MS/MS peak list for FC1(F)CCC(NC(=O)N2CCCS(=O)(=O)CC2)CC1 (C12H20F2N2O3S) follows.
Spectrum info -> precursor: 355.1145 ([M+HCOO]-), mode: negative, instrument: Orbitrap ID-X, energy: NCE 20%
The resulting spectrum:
309.109;100 C12H19F2N2O3S-
148.043;86 C5H10NO2S-
44.998;19
